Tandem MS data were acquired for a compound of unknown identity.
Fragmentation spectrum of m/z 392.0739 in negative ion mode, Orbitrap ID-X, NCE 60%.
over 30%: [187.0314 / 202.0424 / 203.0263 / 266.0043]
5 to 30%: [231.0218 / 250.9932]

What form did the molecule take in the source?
[M-H]-
Chemical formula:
C19H20ClNO4S
Detected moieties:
carboxylic acid, sulfonamide, benzene ring, aryl chloride
Predicted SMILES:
O=C(O)C1(NS(=O)(=O)c2ccc(-c3ccc(Cl)cc3)cc2)CCCCC1
